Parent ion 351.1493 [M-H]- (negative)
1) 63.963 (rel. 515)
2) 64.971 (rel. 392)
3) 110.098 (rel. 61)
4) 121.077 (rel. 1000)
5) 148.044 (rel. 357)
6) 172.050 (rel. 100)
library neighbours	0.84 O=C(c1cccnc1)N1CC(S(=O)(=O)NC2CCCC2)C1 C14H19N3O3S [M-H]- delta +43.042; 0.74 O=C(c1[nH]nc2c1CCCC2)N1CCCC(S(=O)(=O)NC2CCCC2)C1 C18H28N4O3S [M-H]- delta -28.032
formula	C16H24N4O3S
fragments	148.044 C5H10NO2S-, 121.077 C7H9N2-, 64.971 HO2S-, 63.963 O2S-
groups	amide, sulfonamide, pyridine
name	N-cyclopentyl-1-[6-(dimethylamino)pyridine-3-carbonyl]azetidine-3-sulfonamide
smiles	CN(C)c1ccc(C(=O)N2CC(S(=O)(=O)NC3CCCC3)C2)cn1
instrument	Bruker timsTOF Pro 2
collision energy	60 eV
ccs	193.8
